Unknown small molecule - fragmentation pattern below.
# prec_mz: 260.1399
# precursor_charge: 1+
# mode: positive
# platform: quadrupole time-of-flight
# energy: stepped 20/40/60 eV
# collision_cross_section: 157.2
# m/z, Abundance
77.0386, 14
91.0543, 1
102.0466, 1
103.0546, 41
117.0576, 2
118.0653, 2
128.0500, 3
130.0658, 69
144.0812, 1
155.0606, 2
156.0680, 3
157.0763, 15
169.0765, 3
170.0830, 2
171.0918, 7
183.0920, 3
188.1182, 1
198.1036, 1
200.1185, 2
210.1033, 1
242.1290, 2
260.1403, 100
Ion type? [M+H]+
From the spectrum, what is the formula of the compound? C14H17N3O2
In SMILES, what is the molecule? c1cn(-c2ccccc2CNC(=O)COC)c(C)n1
